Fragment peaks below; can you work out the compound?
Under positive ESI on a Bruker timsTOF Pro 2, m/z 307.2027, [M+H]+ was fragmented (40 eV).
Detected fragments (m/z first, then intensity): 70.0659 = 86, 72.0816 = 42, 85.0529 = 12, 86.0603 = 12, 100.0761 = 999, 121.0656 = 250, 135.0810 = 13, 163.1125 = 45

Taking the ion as [M+H]+, the neutral mass is 307.2027 - 1.0073 = 306.1954 Da.
Taking C17H26N2O3 from the 15 candidates at 10 ppm (+3.5 ppm error, RDBE 6).
Can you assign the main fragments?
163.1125 C11H15O+, loss of C6H12N2O2
121.0656 C8H9O+, loss of C9H18N2O2; methoxybenzyl
100.0761 C5H10NO+, loss of C12H17NO2; methylene-morpholinium
72.0816 C4H10N+, loss of C13H17NO3
70.0659 C4H8N+, loss of C13H19NO3
Rough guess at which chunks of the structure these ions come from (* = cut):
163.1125 *CC(C)Cc1ccc(OC)cc1
121.0656 *Cc1ccc(OC)cc1
100.0761 *C1CN(C)CCO1
Final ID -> COc1ccc(CC(C)CNC(=O)C2CN(C)CCO2)cc1 | C17H26N2O3
